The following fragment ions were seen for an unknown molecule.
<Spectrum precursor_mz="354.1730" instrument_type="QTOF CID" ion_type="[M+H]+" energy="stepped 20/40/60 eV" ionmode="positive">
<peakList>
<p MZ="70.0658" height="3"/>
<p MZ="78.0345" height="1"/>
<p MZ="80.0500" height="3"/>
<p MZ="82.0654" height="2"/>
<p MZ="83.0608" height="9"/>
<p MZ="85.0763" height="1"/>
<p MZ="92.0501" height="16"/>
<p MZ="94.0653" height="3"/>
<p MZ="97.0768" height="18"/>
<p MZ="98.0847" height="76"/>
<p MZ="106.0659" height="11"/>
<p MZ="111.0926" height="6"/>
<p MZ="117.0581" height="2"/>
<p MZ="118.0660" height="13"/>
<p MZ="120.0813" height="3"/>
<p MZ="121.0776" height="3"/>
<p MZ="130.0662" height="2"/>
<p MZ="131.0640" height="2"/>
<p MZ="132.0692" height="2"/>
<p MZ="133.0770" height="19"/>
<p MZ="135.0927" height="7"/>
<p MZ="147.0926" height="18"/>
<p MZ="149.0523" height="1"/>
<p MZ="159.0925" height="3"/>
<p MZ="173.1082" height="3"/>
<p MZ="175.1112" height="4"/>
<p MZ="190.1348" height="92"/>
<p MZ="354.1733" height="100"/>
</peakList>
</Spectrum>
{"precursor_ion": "C19H21FN5O+", "formula": "C19H20FN5O", "smiles": "Fc1ccc(-c2noc(CN3CCN(Cc4ccccn4)CC3)n2)cc1"}
